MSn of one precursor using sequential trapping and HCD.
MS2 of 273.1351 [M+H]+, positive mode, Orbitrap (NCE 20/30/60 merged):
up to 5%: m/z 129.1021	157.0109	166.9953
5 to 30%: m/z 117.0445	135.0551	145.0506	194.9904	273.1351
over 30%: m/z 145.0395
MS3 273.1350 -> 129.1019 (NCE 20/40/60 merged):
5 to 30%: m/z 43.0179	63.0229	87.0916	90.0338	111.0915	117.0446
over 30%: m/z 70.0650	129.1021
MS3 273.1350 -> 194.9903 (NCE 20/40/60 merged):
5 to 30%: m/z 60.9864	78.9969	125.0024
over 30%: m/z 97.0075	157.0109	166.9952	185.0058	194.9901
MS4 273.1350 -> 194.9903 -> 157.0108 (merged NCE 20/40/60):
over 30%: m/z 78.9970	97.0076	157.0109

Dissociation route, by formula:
C14H17N4O2+ -(C8H4N2O)-> C6H13N2O+
1. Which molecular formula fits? C14H16N4O2
2. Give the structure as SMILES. CC(=O)NC1CCN(C(=O)c2ccc3nc[nH]c3c2)C1
